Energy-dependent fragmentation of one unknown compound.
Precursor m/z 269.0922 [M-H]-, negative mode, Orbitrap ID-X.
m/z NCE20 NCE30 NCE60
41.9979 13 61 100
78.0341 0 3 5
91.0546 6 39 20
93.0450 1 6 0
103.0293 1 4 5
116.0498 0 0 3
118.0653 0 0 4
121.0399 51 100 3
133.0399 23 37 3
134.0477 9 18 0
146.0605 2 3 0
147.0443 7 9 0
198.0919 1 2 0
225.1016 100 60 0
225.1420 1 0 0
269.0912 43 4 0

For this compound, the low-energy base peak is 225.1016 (C14H13N2O-) and the high-energy base peak is 41.9979 (CNO-).
- Assign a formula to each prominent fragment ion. 225.1016 C14H13N2O-, 134.0477 C7H6N2O-, 133.0399 C7H5N2O-, 121.0399 C6H5N2O-, 91.0546 C7H7-, 41.9979 CNO-
- Empirical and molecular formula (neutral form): C15H14N2O3
- Enter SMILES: O=C(NC(Cc1ccccc1)C(=O)O)c1cccnc1
